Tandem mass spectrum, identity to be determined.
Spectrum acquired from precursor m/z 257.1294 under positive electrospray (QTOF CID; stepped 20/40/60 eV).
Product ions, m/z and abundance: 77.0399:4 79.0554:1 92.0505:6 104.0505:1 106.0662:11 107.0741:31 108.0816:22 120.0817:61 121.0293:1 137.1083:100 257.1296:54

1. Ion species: [M+H]+
2. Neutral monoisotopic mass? 256.1212
3. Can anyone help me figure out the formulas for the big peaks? 137.1083 C8H13N2+; 120.0817 C8H10N+; 108.0816 C7H10N+; 107.0741 C7H9N+; 106.0662 C7H8N+
4. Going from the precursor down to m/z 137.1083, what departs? C7H4O2
5. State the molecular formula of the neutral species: C15H16N2O2
6. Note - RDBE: 9
7. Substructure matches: amide, phenol, benzene ring, pyridine
8. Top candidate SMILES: C(CNC(=O)c1ccccc1O)c1ccc(C)nc1
9. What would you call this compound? 2-hydroxy-N-[2-(6-methylpyridin-3-yl)ethyl]benzamide
